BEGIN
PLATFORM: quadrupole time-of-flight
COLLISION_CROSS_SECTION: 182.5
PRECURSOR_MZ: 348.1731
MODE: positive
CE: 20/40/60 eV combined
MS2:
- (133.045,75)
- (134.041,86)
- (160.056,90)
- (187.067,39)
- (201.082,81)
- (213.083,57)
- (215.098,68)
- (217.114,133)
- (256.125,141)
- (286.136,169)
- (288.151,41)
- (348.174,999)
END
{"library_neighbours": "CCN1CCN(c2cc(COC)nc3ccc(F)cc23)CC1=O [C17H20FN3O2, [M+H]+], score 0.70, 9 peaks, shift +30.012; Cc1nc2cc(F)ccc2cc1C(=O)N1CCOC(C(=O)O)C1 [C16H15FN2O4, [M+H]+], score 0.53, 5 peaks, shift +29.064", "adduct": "[M+H]+", "neutral_mass": "347.1645", "formula": "C18H22FN3O3", "fragments": "288.151 C16H19FN3O+; 286.136 C16H17FN3O+; 256.125 C15H15FN3+; 217.114 C13H14FN2+; 215.098 C13H12FN2+; 213.083 C13H10FN2+; 201.082 C12H10FN2+; 160.056 C10H7FN+", "smiles": "COCCN1CCN(c2cc(COC)nc3ccc(F)cc23)CC1=O"}
